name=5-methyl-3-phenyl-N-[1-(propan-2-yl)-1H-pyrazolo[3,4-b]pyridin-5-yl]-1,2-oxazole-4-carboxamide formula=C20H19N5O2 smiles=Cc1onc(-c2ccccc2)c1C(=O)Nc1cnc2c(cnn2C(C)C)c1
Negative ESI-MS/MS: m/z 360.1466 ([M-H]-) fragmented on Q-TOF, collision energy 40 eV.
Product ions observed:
30-100%: m/z 82.029 [C4H4NO-],115.042 [C8H5N-],116.050 [C8H6N-],132.044,158.061 [C10H8NO-]
5-30%: m/z 103.055,175.099 [C9H11N4-],201.066 [C11H9N2O2-],201.079 [C10H9N4O-],317.094 [C17H11N5O2-],318.099 [C17H12N5O2-],360.145 [C20H18N5O2-]
CCS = 204.2
